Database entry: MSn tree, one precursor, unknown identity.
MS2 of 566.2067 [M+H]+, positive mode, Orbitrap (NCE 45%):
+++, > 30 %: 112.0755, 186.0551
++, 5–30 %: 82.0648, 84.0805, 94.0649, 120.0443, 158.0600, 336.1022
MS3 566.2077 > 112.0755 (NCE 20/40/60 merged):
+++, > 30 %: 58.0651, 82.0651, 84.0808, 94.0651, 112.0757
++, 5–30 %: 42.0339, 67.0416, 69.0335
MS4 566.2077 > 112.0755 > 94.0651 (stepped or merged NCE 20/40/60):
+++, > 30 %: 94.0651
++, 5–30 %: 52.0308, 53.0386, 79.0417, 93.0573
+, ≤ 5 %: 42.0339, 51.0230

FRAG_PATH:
C31H29ClN7O2+ -(C25H19ClN6O)-> C6H10NO+ -(H2O)-> C6H8N+
{"formula": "C31H28ClN7O2", "smiles": "CN(C)CC=CC(=O)Nc1ccc(C(=O)Nc2cccc(Nc3ncc(Cl)c(-c4c[nH]c5ccccc45)n3)c2)cc1", "name": "THZ1"}
